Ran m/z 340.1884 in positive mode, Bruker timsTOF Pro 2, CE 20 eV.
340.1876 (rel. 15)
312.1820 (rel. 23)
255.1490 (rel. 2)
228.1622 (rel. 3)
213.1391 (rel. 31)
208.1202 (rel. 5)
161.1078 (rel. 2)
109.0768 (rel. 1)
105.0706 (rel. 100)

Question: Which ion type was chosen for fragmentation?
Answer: [M+H]+
Question: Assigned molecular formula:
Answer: C17H21N7O
Question: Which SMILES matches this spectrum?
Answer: c1cc(Cn2nc(C)c(CCC(=O)Nc3nnn[nH]3)c2C)ccc1C
